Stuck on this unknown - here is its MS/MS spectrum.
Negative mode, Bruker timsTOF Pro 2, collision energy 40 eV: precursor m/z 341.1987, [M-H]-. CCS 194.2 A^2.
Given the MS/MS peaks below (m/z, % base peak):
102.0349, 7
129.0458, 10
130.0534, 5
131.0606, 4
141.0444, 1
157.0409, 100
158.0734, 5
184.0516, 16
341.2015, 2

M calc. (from [M-H]-): 341.1987 + 1.0073 = 342.2060 Da
Within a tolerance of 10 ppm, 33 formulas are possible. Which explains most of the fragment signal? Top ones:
C10H28FN8O2P +0.8 ppm, 87%
C19H26N4O2 +1.2 ppm, 97%
C14H27ClN8 +3.7 ppm, 90%
C12H31FN6S2 +7.0 ppm, 81%
The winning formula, C19H26N4O2, shows a +1.2 ppm deviation and RDBE 9.
Explained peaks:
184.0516 C10H6N3O-, loss of C9H19NO
158.0734 C9H8N3-, loss of C10H17NO2
131.0606 C8H7N2-, loss of C11H18N2O2
102.0349 C7H4N-, loss of C12H21N3O2
Candidate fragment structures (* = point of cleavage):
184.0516 *C(=O)Nc1cnn(-c2ccccc2)c1
158.0734 *Nc1cnn(-c2ccccc2)c1
Our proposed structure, CCCOC1CCCN(C(=O)Nc2cnn(-c3ccccc3)c2)CC1, matches the formula C19H26N4O2.
